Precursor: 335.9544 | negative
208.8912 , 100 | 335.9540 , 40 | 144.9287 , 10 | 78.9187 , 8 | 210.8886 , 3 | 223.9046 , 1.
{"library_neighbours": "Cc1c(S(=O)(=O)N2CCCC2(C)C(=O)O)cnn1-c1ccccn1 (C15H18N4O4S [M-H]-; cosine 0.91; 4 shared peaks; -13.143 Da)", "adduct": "[M-H]-", "formula": "C10H12BrNO5S", "precursor_ion": "C10H11BrNO5S-", "fragments": "208.8912 C4H2BrO3S-; 144.9287 C4H2BrO-; 78.9187 Br-", "rdbe": "5", "groups": "carboxylic acid; sulfonamide; pyrrolidine; furan; aryl bromide", "smiles": "CC1(C(=O)O)CCCN1S(=O)(=O)c1ccc(Br)o1", "instrument": "Bruker timsTOF Pro 2", "collision_energy": "20 eV", "ccs": "225.7"}
